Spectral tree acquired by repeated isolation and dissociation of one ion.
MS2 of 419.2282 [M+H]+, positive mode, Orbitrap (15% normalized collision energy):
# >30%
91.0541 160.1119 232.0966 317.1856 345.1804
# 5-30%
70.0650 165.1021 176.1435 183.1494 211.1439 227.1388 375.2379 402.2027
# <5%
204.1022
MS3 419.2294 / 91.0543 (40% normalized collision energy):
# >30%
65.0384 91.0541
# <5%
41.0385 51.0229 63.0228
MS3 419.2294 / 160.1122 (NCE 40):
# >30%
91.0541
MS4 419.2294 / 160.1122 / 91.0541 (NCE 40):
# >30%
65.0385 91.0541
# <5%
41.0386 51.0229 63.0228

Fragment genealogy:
C21H31N4O5+, minus C14H24N4O5 gives C7H7+
C21H31N4O5+, minus C10H17N3O5 gives C11H14N+, minus C4H7N gives C7H7+
Formula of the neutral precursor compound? C21H30N4O5. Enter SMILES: CC(C)CC(NC(=O)C1CCCN1C(=O)OCc1ccccc1)C(=O)NCC(N)=O. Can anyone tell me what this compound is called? Z-Pro-leu-gly-NH2.
